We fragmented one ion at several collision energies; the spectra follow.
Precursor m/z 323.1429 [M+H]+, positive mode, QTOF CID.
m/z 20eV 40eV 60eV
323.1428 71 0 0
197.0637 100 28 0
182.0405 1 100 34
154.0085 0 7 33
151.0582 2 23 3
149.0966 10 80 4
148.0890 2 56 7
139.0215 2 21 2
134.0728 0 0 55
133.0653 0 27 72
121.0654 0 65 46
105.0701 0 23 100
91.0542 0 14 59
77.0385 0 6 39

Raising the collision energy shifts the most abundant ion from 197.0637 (C10H13O2S+) to 105.0701 (C8H9+).
Major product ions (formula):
197.0637 C10H13O2S+; 182.0405 C9H10O2S+; 154.0085 C7H6O2S+; 151.0582 C9H11S+; 149.0966 C10H13O+; 148.0890 C10H12O+; 139.0215 C7H7OS+; 121.0654 C8H9O+
Give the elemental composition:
C16H22N2O3S
Molecular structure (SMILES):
CC(C)(C)c1cc(S(=O)(=O)n2cnc(C)c2)ccc1OCC
